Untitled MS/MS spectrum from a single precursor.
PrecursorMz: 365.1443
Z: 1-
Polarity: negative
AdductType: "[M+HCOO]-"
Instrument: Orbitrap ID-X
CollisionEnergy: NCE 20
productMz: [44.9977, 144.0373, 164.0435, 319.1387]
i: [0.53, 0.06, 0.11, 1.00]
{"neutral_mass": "320.1460", "precursor_ion": "C14H20F3N4O4-", "neutral_losses": "CH2O2 (formic acid from the adduct) to 319.1387", "formula": "C13H19F3N4O2", "rdbe": "5", "smiles": "CC1(C)CC(NC(=O)Nc2cnn(CC(F)(F)F)c2)CCO1"}
